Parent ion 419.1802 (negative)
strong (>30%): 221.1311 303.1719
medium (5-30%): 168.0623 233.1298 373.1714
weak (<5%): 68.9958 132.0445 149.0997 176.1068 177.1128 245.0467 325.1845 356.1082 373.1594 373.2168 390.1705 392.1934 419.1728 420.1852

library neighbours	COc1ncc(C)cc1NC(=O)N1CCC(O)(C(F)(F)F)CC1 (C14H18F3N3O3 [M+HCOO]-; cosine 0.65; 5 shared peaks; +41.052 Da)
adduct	[M+HCOO]-
formula	C18H25F3N2O3
fragments	373.1714 C18H24F3N2O3-; 303.1719 C17H23N2O3-; 233.1298 C13H17N2O2-; 176.1068 C11H14NO-
neutral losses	CH2O2 (formic acid from the adduct) to 373.1714
smiles	CCCOc1ccc(CNC(=O)N2CCC(O)(C(F)(F)F)CC2)c(C)c1
instrument	Bruker timsTOF Pro 2
collision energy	stepped 20/40/60 eV
ccs	271.1
